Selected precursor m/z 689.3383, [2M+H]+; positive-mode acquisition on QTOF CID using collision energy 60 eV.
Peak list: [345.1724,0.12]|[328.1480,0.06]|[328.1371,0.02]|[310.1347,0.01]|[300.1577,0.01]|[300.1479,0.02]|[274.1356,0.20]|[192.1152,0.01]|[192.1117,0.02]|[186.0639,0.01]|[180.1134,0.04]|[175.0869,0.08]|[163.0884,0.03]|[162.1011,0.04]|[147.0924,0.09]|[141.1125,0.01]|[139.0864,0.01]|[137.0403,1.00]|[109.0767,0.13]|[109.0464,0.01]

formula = C18H21FN4O2
smiles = Cc1cccc(C(=O)N2CC(C(N)=O)C(c3cnn(C)c3C)C2)c1F
